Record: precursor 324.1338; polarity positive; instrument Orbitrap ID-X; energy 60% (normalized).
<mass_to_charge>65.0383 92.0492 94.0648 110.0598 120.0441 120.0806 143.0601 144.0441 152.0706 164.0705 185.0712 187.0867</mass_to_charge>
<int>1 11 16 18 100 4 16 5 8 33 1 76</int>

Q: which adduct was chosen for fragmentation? [M+H]+
Neutral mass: 323.1270
Best-fit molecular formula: C18H17N3O3
Functional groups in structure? ester; benzene ring; pyridine; pyrimidine
2D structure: Cc1ccc(C(=O)OCCn2c(C)nc3ccccc3c2=O)cn1
